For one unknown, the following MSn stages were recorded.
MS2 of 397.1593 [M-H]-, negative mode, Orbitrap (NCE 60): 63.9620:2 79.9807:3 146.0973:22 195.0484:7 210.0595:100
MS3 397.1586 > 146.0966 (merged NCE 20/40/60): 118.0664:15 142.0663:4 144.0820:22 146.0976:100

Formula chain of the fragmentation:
C22H25N2O3S- -(C12H13NO3S)-> C10H12N-
Formula: C22H26N2O3S
Predicted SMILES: Cc1ccc(N2CC(CNS(=O)(=O)c3ccc4c(c3)CCCC4)CC2=O)cc1
